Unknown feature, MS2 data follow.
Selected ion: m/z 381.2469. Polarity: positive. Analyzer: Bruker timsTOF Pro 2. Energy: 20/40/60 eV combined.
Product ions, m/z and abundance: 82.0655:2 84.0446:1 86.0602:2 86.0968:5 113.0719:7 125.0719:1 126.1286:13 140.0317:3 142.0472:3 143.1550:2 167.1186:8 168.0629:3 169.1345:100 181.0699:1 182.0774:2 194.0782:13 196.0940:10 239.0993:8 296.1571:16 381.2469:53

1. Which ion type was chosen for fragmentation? [M+H]+
2. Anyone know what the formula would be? C20H30F2N4O
3. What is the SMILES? CC(CNC(=O)NCC1CCN(c2ccc(F)c(F)c2)C1)N1CCCCC1
4. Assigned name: 3-{[1-(3,4-difluorophenyl)pyrrolidin-3-yl]methyl}-1-[2-(piperidin-1-yl)propyl]urea
